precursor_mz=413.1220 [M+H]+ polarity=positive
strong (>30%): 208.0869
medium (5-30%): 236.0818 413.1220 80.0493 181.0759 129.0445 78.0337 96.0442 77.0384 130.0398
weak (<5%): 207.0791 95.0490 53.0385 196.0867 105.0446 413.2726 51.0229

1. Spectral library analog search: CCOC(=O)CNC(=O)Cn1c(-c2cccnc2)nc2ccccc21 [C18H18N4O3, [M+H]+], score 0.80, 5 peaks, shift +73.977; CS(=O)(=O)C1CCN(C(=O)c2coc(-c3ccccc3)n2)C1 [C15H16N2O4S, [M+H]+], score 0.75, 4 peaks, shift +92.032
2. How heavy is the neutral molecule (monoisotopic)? 412.1147
3. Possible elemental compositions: C21H15F3N4O2 (0.0 ppm), C15H17FN6O7 (+1.1 ppm), C17H17N8O3P (-3.4 ppm); 113 CHNOPSFCl formulas within 5 ppm
4. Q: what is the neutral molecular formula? C21H15F3N4O2
5. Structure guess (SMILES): O=C(Cn1c(-c2ccccn2)nc2ccccc21)Nc1ccc(OC(F)(F)F)cc1
6. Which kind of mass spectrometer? Orbitrap ID-X, MSn scans merged into one pseudo-MS2
7. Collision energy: NCE 20/30/40/60 merged
